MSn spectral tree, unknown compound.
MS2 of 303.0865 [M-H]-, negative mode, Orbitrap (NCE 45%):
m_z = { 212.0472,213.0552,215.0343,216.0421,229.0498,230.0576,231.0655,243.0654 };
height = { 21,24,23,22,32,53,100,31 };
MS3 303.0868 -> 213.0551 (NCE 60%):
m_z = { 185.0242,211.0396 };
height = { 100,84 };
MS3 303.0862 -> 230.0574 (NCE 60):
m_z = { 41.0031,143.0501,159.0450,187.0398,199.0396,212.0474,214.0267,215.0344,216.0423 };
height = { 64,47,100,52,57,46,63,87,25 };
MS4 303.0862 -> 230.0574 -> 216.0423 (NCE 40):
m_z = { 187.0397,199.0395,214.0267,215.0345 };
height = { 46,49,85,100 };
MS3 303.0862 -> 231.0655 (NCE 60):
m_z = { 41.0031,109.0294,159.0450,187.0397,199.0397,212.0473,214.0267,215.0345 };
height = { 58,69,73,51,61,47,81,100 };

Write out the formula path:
C16H15O6- -(C3H6O3)-> C13H9O3-
C16H15O6- -(C3H5O2)-> C13H10O4- -(CH2)-> C12H8O4-
C16H15O6- -(C3H4O2)-> C13H11O4-
Give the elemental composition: C16H16O6. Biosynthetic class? Shikimates and Phenylpropanoids / Isoflavonoids. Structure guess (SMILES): OCC1(O)COc2cc(O)ccc2-c2cc(O)c(O)cc2C1. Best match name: (R)-7-(Hydroxymethyl)-7,8-dihydro-6H-dibenzo[b,d]oxocine-3,7,10,11-tetraol. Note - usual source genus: Biancaea.
